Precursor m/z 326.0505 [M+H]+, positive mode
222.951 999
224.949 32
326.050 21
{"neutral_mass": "325.0426", "formula": "C13H16BrN3O2", "name": "4-bromo-N-(2-hydroxy-3-methylbutyl)pyrazolo[1,5-a]pyridine-3-carboxamide", "smiles": "CC(C)C(O)CNC(=O)c1cnn2cccc(Br)c12", "instrument": "Bruker timsTOF Pro 2", "collision_energy": "20 eV", "ccs": "162.2"}
